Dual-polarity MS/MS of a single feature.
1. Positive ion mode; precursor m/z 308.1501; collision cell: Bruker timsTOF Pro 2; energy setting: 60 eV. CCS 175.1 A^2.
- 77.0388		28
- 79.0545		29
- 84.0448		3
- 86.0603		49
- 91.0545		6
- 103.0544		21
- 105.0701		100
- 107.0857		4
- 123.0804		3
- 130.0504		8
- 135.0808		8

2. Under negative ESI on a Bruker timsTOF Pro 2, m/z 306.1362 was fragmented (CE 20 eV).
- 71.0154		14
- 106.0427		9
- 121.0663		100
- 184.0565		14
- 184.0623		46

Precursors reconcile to 307.1428 from 308.1501 as [M+H]+, 307.1435 from 306.1362 as [M-H]-.
1. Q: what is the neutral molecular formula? C16H21NO5
2. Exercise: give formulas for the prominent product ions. from the [M+H]+ precursor, 105.0701 C8H9+; 103.0544 C8H7+; 86.0603 C4H8NO+; 79.0545 C6H7+; 77.0388 C6H5+
3. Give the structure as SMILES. Cc1cccc(OCCC(=O)N2CCOCC2C(=O)O)c1C
